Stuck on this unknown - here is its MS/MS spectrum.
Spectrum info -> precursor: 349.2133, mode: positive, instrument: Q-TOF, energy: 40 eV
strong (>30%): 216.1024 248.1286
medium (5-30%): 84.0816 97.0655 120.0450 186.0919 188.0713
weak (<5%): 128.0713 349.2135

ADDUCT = [M+H]+
FORMULA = C19H28N2O4
RDBE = 7
SMILES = COC1(CNc2ccc(C(=O)N3CCC(O)CC3)cc2)CCOCC1
NAME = 1-(4-{[(4-methoxyoxan-4-yl)methyl]amino}benzoyl)piperidin-4-ol
